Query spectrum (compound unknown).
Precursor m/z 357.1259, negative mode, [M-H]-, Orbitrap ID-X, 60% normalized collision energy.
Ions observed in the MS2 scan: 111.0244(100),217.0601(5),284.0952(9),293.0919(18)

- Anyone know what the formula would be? C19H19FN2O4
- Resolved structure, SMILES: COc1ccc(NC(=O)COc2ccccc2F)cc1N1CCCC1=O
